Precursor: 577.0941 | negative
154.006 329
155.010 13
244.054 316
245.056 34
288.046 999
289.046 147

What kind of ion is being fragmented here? [2M-H]-. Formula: C15H12ClNO3. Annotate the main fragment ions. 244.054 C14H11ClNO-; 154.006 C7H5ClNO-. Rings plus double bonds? 10. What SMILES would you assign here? O=C(O)c1cccc(CNC(=O)c2cccc(Cl)c2)c1. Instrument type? Bruker timsTOF Pro 2. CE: 20/40/60 eV combined. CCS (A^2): 234.4.
